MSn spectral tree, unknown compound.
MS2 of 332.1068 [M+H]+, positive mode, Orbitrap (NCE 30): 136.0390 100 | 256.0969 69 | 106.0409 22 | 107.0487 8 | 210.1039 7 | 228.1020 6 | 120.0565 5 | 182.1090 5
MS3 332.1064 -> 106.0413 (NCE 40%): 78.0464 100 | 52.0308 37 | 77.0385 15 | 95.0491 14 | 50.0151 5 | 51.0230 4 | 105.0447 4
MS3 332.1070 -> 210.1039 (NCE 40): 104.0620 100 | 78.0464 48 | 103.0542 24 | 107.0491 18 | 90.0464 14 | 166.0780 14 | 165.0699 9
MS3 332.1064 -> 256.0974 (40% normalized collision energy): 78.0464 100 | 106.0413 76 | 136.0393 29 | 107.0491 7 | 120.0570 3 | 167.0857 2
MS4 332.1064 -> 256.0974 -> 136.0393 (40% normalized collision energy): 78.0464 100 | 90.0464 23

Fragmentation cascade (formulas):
C16H18N3O3S+ -(C9H12N3O2S)-> C7H6O+
C16H18N3O3S+ -(CH4N3O2S)-> C15H14O+
C16H18N3O3S+ -(CH4N2S)-> C15H14NO3+ -(C8H8O)-> C7H6NO2+
- Which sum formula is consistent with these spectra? C16H17N3O3S
- Molecule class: Benzenoids > Benzene and substituted derivatives > Nitrobenzenes
- Suggested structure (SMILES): N=C(N)SCCc1ccc(OCc2ccc([N+](=O)[O-])cc2)cc1
- Compound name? 2-[4-[(4-nitrophenyl)methoxy]phenyl]ethyl carbamimidothioate
